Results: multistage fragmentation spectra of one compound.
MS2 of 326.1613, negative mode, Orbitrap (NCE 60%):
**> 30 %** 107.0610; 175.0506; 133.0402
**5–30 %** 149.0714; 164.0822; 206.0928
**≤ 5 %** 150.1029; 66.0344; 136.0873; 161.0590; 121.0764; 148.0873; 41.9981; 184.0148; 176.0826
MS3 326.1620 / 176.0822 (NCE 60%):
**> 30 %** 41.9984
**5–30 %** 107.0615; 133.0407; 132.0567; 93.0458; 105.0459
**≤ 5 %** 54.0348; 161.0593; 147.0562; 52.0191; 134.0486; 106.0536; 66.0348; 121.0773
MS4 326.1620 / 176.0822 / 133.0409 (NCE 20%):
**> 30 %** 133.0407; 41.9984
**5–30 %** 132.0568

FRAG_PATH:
C17H20N5O2-, minus C8H10N2O gives C9H10N3O-, minus C2H5N gives C7H5N2O-
Adduct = [M-H]-
Formula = C17H21N5O2
Smiles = CC(=O)Nc1cccc(NC(=O)CN2Cc3cn[nH]c3C(C)C2)c1
